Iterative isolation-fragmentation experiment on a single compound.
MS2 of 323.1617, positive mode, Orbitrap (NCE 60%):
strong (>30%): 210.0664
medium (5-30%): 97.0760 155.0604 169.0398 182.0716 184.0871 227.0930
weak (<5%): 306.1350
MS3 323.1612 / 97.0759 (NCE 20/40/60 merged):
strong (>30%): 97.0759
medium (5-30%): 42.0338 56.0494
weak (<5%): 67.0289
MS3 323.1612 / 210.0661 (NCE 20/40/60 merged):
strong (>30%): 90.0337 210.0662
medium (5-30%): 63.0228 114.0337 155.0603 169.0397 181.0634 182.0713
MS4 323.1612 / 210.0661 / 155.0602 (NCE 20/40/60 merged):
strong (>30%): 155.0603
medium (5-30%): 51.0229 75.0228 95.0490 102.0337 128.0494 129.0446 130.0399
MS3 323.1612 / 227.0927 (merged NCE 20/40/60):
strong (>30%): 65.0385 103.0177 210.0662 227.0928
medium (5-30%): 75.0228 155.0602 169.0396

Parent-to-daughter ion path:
C17H19N6O+, minus C12H10N4O gives C5H9N2+
C17H19N6O+, minus C5H11N3 gives C12H8N3O+, minus C2HNO gives C10H7N2+
C17H19N6O+, minus C5H8N2 gives C12H11N4O+
Q: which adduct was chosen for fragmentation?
[M+H]+
Elemental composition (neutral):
C17H18N6O
Can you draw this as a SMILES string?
Cc1cc(Nc2ccc(C(N)=O)cc2)nc(-n2nc(C)cc2C)n1
